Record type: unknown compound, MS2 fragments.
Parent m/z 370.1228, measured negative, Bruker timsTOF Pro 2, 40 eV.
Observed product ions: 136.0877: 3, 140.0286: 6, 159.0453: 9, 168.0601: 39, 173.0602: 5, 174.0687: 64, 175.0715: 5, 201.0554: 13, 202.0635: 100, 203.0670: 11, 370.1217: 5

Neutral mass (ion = [M-H]-): 370.1228 + 1.0073 = 371.1301 Da.
With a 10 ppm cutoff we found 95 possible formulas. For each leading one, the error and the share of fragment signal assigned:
C11H17N9O6 -0.3 ppm, 100%
C19H21N3O3S -0.8 ppm, 98%
C13H22N7O2PS +2.0 ppm, 100%
C16H19F2N3O5 +2.2 ppm, 100%
Explained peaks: C19H21N3O3S ties C11H17N9O6. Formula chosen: C19H21N3O3S (-0.8 ppm, RDBE 11).
Working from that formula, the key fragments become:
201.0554 C12H9O3-, loss of C7H11N3S
173.0602 C11H9O2-, loss of C8H11N3OS
168.0601 C7H10N3S-, loss of C12H10O3
159.0453 C10H7O2-, loss of C9H13N3OS
140.0286 C5H6N3S-, loss of C14H14O3
136.0877 C7H10N3-, loss of C12H10O3S
Formula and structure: C19H21N3O3S; CCc1cc2c(CSc3nnc(C4CC4)n3CC)cc(=O)oc2cc1O
